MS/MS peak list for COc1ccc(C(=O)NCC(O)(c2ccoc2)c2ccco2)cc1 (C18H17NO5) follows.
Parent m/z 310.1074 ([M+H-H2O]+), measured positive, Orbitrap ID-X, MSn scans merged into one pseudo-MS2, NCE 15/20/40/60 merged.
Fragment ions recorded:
|m/e|Rel. Int.|
|:-:|:-:|
|51.0229|94|
|64.0307|77|
|77.0385|164|
|92.0256|272|
|95.0491|245|
|125.0595|103|
|135.0439|999|
|310.1076|112|
